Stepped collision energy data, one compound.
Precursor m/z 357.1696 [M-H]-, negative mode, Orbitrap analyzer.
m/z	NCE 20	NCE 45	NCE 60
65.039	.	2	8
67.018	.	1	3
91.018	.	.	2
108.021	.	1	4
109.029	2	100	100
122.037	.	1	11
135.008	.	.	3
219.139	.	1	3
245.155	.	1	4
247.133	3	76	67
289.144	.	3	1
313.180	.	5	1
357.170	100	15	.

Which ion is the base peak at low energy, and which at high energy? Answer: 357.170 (C21H25O5-) and 109.029 (C6H5O2-), respectively.
- For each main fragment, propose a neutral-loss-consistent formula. 247.133 C15H19O3-; 122.037 C7H6O2-; 109.029 C6H5O2-
- Deduce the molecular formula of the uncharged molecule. C21H26O5
- Biosynthetic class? Polyketides; Aromatic polyketides
- Proper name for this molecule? Malabaricone C
- Candidate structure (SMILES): c1(O)cccc(O)c1C(=O)CCCCCCCCc1ccc(O)c(O)c1
- Which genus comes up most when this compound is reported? Myristica
